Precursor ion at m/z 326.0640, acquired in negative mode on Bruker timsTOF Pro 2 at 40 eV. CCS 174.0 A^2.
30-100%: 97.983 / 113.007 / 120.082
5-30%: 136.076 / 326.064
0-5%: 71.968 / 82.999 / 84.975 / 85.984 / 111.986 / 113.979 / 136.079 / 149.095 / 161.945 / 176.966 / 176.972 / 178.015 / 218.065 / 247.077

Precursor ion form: [M-H]-. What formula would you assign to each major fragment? 120.082 C8H10N-, 113.007 C5H5OS-. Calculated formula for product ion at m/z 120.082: C8H10N-. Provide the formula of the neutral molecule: C13H17N3O3S2. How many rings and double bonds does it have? 7. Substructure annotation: methoxy, sulfonamide, thiophene, pyrazole. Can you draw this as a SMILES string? O=S(=O)(Nc1cc(C2CCCC2)[nH]n1)c1sccc1OC. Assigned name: N-(5-cyclopentyl-1H-pyrazol-3-yl)-3-methoxythiophene-2-sulfonamide.
